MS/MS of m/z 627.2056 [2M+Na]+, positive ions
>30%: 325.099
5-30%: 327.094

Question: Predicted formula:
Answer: C16H18N2O2S
Question: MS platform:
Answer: Bruker timsTOF Pro 2
Question: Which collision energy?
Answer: 20 eV
Question: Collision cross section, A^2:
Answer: 252.1
